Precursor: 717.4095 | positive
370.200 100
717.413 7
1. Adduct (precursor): [2M+Na]+
2. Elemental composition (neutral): C20H29NO4
3. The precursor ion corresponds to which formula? C40H58N2NaO8+
4. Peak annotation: 370.200 C20H29NNaO4+
5. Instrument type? Bruker timsTOF Pro 2
6. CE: 20 eV
7. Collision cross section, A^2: 276.3
